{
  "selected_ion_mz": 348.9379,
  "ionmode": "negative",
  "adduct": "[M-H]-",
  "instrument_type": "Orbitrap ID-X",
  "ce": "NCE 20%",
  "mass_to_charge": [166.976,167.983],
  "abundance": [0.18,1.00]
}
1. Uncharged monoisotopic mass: 349.9449
2. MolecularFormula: C10H6BrF3N4S
3. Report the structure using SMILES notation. FC(F)(F)c1nnc2n1NC(c1ccc(Br)cc1)S2
4. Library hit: 6-(4-bromophenyl)-3-(trifluoromethyl)-5,6-dihydro[1,2,4]triazolo[3,4-b][1,3,4]thiadiazole
